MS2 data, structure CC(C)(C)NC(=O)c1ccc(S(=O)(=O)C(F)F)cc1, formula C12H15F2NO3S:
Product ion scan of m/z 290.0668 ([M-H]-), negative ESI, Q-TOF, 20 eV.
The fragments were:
major | 190.9983	290.0670
moderate | 114.9676	139.9939	141.0026
minor | 175.1005
Ion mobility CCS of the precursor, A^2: 163.4
